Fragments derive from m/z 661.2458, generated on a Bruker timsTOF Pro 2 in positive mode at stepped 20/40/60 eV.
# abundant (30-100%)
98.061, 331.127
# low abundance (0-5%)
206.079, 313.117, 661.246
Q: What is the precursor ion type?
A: [2M+H]+
Q: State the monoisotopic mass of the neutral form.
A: 330.1191
Q: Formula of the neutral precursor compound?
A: C15H17F3N2O3
Q: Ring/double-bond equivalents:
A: 7
Q: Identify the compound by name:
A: (2R)-N-[2-methyl-3-(2,2,2-trifluoroethoxy)phenyl]-6-oxopiperidine-2-carboxamide
Q: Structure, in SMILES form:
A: Cc1c(NC(=O)C2CCCC(=O)N2)cccc1OCC(F)(F)F
